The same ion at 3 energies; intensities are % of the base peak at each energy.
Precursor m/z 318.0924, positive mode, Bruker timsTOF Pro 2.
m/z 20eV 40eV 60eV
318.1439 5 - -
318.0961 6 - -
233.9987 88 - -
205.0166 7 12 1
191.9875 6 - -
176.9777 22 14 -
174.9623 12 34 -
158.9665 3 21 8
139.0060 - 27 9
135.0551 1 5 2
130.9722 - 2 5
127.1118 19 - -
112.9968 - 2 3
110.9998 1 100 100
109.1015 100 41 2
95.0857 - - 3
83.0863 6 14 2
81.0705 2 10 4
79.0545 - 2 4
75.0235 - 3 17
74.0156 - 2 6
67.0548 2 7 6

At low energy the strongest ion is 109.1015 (C8H13+), but at high energy 110.9998 (C6H4Cl+) outgrows it.
- Name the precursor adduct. [M+H-H2O]+
- State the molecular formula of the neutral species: C14H22ClNO4S
- Structure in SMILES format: C(O)C(CC(O)C(C)(C)C)NS(=O)(=O)c1ccccc1Cl
